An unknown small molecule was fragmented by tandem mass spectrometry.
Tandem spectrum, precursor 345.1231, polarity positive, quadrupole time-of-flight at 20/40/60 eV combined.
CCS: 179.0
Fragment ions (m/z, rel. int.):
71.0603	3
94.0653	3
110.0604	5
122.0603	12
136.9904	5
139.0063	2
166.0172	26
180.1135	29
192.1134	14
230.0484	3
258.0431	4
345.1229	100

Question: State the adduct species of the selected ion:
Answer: [M+H]+
Question: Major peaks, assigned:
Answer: 258.0431 C13H9ClN3O+, 192.1134 C10H14N3O+, 180.1135 C9H14N3O+, 166.0172 C7H5ClN3+, 136.9904 C6H2ClN2+
Question: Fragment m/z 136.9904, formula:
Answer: C6H2ClN2+
Question: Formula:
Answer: C16H17ClN6O
Question: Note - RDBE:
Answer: 11
Question: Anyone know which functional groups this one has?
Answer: phenol; aniline nitrogen; nitrile; pyridine; pyrrolidine; pyrimidine; aryl chloride
Question: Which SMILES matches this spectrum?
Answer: c1(C2CCN(c3nccc(C#N)c3Cl)C2)cc(O)nc(N(C)C)n1
